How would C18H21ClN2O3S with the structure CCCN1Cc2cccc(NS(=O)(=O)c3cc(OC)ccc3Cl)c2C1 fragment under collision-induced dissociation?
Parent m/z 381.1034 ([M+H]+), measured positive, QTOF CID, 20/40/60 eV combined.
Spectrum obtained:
m/z,norm. int.,Ion
91.0549,5,C7H7+
106.0655,6,C7H8N+
116.0500,3,C8H6N+
117.0575,2,C8H7N+
118.0657,9,C8H8N+
119.0733,17,C8H9N+
132.0688,5,C8H8N2+
133.0766,100,C8H9N2+
147.0924,6,C9H11N2+
176.1315,41,C11H16N2+
224.1066,3,
381.1045,72,C18H22ClN2O3S+
